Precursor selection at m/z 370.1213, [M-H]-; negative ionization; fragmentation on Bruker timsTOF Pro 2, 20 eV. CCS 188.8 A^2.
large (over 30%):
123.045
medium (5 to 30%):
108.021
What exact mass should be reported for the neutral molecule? 371.1281. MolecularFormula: C19H18FN3O4. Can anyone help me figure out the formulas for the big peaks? 123.045 C7H7O2-. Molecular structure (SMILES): COc1ccccc1OCCNC(=O)Cn1cnc2cc(F)ccc2c1=O.
